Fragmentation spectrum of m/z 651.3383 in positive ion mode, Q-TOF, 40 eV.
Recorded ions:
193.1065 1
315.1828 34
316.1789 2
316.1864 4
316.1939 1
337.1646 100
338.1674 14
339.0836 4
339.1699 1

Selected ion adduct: [2M+Na]+. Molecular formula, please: C17H22N4O2. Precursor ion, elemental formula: C34H44N8NaO4+. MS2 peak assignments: 337.1646 C17H22N4NaO2+. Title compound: 2-(2-ethylphenoxy)-1-[2-(1H-1,2,4-triazol-3-yl)piperidin-1-yl]ethan-1-one. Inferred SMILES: CCc1ccccc1OCC(=O)N1CCCCC1c1nc[nH]n1.
